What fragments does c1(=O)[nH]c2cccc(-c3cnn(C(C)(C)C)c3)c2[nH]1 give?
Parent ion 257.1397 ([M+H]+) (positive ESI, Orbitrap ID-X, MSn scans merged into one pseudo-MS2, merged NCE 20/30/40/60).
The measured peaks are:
big peaks, 30-100%: 201.0771 [C10H9N4O+]. mid-size peaks, 5-30%: 147.0551,174.0662,57.0697 [C4H9+],257.1400 [C14H17N4O+],146.0711,173.0822 [C9H9N4+],119.0603,131.0602.
